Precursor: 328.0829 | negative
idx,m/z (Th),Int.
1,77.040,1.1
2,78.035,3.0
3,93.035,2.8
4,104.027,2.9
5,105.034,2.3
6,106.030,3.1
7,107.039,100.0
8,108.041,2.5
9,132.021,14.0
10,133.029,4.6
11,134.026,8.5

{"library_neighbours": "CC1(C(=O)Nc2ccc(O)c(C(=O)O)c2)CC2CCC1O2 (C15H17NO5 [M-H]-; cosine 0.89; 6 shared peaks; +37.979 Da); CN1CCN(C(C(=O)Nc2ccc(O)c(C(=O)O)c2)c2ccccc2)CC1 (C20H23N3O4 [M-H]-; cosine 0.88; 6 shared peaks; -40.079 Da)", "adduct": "[M-H]-", "neutral_mass": "329.0899", "formula": "C17H15NO6", "groups": "carboxylic acid; amide; methoxy; benzene ring", "smiles": "c1cc(CC(=O)Nc2ccc(OC)cc2C(=O)O)cc2c1OCO2", "instrument": "Bruker timsTOF Pro 2", "collision_energy": "60 eV", "ccs": "181.9"}
